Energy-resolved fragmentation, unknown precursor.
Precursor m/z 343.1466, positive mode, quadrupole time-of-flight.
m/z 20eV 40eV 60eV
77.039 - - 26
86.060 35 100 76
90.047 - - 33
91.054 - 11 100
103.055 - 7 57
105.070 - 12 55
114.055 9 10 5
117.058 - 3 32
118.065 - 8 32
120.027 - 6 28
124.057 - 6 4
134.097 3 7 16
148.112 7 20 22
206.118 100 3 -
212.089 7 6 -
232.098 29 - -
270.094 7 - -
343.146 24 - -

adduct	[M+H]+
fragments	232.098 C10H15FNO4+; 148.112 C10H14N+; 120.027 C4H4F2NO+; 118.065 C8H8N+; 117.058 C8H7N+; 114.055 C5H8NO2+; 105.070 C8H9+; 91.054 C7H7+
formula	C16H20F2N2O4
smiles	CCN1C(=O)COC(C(=O)NCC(F)(F)CO)C1c1ccccc1
name	(2S,3R)-N-(2,2-difluoro-3-hydroxypropyl)-4-ethyl-5-oxo-3-phenylmorpholine-2-carboxamide
